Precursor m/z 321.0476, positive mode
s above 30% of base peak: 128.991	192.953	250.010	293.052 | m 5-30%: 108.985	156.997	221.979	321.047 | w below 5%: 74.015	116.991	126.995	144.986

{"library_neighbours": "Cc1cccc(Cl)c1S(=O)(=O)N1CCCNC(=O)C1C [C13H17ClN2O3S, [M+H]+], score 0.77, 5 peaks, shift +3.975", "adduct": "[M+H]+", "formula": "C12H14ClFN2O3S", "precursor_ion": "C12H15ClFN2O3S+", "fragments": "293.052 C11H15ClFN2O2S+; 250.010 C9H10ClFNO2S+; 221.979 C7H6ClFNO2S+; 192.953 C6H3ClFO2S+", "groups": "lactam, sulfonamide, benzene ring, aryl fluoride, aryl chloride", "smiles": "CC1C(=O)NCCCN1S(=O)(=O)c1cc(Cl)ccc1F", "instrument": "Bruker timsTOF Pro 2", "collision_energy": "20/40/60 eV combined", "ccs": "166.2"}
